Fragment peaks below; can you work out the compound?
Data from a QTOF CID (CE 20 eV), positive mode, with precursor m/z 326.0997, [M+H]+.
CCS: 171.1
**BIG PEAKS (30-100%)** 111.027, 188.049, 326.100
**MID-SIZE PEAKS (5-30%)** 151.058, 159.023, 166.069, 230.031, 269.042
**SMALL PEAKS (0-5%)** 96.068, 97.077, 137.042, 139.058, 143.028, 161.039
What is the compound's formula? C14H19N3O2S2
Can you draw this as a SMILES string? CCC1c2ccsc2CCN1S(=O)(=O)c1cnn(C)c1C
